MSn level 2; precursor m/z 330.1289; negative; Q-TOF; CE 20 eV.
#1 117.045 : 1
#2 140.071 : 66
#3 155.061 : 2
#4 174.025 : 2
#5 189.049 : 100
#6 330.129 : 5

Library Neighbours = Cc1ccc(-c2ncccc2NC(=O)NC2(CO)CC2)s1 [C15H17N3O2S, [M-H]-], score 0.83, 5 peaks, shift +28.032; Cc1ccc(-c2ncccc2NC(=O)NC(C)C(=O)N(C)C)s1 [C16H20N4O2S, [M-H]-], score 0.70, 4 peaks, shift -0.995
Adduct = [M-H]-
Formula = C17H21N3O2S
Smiles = Cc1cc(-c2ncccc2NC(=O)NC2(CO)CCCC2)cs1
